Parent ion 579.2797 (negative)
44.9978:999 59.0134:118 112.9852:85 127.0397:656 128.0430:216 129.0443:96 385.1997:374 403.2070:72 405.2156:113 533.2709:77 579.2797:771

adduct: [M+HCOO]-
neutral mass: 534.2829
candidate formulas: C17H44FN10O2PS2 (+0.6 ppm), C32H40FN2O2P (+0.7 ppm), C25H43F5O4S (+2.4 ppm), C29H42O9 (-2.6 ppm), C28H49Cl2O3P (+3.5 ppm); 137 CHNOPSFCl formulas within 5 ppm
formula: C29H42O9
precursor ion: C30H43O11-
diagnostic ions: 59.0134 = acetate or sugar cross-ring ion
rdbe: 9
np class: Terpenoids > Steroids > Cardenolides
smiles: CC1OC(OC2CCC3(C=O)C4CCC5(C)C(C6=CC(=O)OC6)CCC5(O)C4CCC3(O)C2)CC(O)C1O
main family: Brassicaceae
instrument: Orbitrap ID-X
collision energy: merged NCE 20/30/60
